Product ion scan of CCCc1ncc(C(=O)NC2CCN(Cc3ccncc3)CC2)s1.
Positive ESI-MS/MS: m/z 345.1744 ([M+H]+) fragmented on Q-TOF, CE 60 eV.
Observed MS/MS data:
S (>30%): m/z 80.050 [C5H6N+], 92.050 [C6H6N+], 126.038 [C6H8NS+]
M (5-30%): m/z 83.991 [C3H2NS+], 106.066 [C7H8N+], 154.033 [C7H8NOS+]
W (<5%): m/z 121.076 [C7H9N2+], 175.123 [C11H15N2+]
Collision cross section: 189.7
